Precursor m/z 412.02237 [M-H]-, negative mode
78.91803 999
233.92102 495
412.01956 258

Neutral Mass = 413.0296
Formula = C17H20BrNO4S
Smiles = Cc1ccc(C(CNS(=O)(=O)c2ccccc2Br)OCCO)cc1
Instrument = Orbitrap ID-X
Collision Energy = 20% (normalized)
